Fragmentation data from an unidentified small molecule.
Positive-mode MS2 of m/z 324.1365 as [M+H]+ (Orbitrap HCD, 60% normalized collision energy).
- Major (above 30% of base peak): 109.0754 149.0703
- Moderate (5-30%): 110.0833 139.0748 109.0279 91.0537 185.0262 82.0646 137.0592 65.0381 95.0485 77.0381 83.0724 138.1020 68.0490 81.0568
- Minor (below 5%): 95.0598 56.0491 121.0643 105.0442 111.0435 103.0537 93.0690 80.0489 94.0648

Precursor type [M+H]+; M(neutral) = 324.1365 - 1.0073 = 323.1292 Da.
Searched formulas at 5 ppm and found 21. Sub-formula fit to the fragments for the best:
C9H22N7O2PS -0.3 ppm, 95%
C15H18FN3O4 +3.4 ppm, 96%
C15H21N3O3S -3.5 ppm, 99%
best_formula=C15H21N3O3S ppm_error=-3.5 rdbe=7
Fragment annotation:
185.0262 C8H9O3S+, loss of C7H13N3
138.1020 C7H12N3+, loss of C8H10O3S
110.0833 C6H10N2+, loss of C9H12NO3S
109.0754 C6H9N2+, loss of C9H13NO3S
95.0598 C5H7N2+, loss of C10H15NO3S
95.0485 C6H7O+, loss of C9H15N3O2S
91.0537 C7H7+, loss of C8H15N3O3S
77.0381 C6H5+, loss of C9H17N3O3S; phenyl
65.0381 C5H5+, loss of C10H17N3O3S
Matched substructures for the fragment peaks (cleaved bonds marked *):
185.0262 *S(=O)(=O)c1ccc(OCC)cc1
138.1020 *N(C)Cc1cnn(C)c1C
110.0833 *Cc1cnn(C)c1C
109.0754 *Cc1cnn(C)c1C
Name: N-[(1,5-dimethyl-1H-pyrazol-4-yl)methyl]-4-ethoxy-N-methylbenzenesulfonamide; Formula: C15H21N3O3S; SMILES: CCOc1ccc(S(=O)(=O)N(C)Cc2cnn(C)c2C)cc1
